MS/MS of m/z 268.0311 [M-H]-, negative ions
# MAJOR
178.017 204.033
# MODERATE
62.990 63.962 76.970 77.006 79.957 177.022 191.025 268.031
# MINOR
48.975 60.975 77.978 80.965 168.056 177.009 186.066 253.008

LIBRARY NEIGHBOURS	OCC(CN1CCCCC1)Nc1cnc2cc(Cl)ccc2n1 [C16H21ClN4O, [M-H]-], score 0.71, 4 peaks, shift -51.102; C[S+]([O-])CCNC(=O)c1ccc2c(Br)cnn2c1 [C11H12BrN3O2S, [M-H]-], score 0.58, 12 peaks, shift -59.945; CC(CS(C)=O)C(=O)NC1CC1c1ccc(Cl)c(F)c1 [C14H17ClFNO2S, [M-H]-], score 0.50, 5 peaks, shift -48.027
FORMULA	C11H12ClN3OS
FRAGMENTS	253.008 C10H8ClN3OS-, 204.033 C10H7ClN3-, 191.025 C9H6ClN3-, 178.017 C8H5ClN3-, 177.022 C9H6ClN2-, 77.006 C2H5OS-, 62.990 CH3OS-, 60.975 CHOS-
NEUTRAL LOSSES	CH3 (a methyl radical) to 253.008
RDBE	7
SMILES	C[S+]([O-])CCNc1ccc2cc(Cl)cnc2n1
INSTRUMENT	Orbitrap ID-X
COLLISION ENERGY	NCE 30%
